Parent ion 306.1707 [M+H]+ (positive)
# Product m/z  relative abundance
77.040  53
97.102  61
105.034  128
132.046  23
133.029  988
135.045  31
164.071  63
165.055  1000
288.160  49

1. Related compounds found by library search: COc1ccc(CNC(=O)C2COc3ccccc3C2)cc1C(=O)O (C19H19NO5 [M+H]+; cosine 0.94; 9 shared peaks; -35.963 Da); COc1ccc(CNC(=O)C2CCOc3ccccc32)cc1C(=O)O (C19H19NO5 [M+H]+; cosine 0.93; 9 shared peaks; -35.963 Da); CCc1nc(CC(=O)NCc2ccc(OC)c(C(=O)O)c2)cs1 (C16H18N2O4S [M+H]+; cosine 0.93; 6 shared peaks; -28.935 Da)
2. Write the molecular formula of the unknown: C17H23NO4
3. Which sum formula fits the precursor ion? C17H24NO4+
4. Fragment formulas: 288.160 C17H22NO3+; 165.055 C9H9O3+; 164.071 C9H10NO2+; 135.045 C8H7O2+; 133.029 C8H5O2+; 105.034 C7H5O+; 97.102 C7H13+; 77.040 C6H5+
5. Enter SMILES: COc1ccc(CNC(=O)C2CCCC(C)C2)cc1C(=O)O
6. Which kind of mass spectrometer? Bruker timsTOF Pro 2
7. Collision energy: 40 eV
8. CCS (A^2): 179.2
